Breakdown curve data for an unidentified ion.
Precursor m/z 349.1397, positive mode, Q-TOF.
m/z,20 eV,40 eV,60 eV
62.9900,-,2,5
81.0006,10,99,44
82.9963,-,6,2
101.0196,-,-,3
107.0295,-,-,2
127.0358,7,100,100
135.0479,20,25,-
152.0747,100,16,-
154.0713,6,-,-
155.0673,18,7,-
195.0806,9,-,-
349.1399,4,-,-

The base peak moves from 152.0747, C5H14NO2S+, at the lowest energy to 127.0358, C7H5F2+, at the highest.
How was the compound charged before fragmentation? [M+H]+. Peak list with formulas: 155.0673 C9H9F2+, 152.0747 C5H14NO2S+, 135.0479 C5H11O2S+, 127.0358 C7H5F2+, 81.0006 CH5O2S+. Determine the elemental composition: C15H22F2N2O3S. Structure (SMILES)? CCC(NC(=O)NC(C)CCS(C)(=O)=O)c1ccc(F)cc1F.
